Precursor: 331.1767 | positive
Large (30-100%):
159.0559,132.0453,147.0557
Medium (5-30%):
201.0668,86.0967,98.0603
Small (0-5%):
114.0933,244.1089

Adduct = [M+H]+
Candidate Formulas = C17H22N4O3 (+0.7 ppm), C17H25ClF2N2 (+6.0 ppm), C10H27N4O6P (+7.9 ppm), C15H21F3N4O (+8.1 ppm); 40 CHNOPSFCl formulas within 10 ppm
Formula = C17H22N4O3
Precursor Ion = C17H23N4O3+
Rdbe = 9
Groups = amide; benzene ring
Smiles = CCCNC(=O)C(C)NC(=O)CCn1ncc(=O)c2ccccc21
Instrument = Bruker timsTOF Pro 2
Collision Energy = 40 eV
Ccs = 171.4
